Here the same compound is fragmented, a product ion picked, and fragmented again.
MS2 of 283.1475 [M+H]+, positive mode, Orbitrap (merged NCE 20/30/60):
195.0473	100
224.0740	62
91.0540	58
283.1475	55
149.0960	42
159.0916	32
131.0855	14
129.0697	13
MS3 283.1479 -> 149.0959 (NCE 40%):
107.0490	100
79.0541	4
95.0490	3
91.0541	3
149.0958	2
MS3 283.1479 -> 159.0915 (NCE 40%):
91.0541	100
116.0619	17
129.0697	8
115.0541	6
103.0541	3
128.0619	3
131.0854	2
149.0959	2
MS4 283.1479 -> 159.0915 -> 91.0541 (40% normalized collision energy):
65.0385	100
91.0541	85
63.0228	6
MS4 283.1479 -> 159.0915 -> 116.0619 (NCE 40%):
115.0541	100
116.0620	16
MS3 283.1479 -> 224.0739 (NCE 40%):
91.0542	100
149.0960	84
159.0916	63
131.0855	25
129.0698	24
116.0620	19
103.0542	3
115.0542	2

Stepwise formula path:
C14H23N2O2S+ -(C3H9N)-> C11H14NO2S+
Q: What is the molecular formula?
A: C14H22N2O2S
Q: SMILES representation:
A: CC(N)CCNS(=O)(=O)c1ccc2c(c1)CCCC2
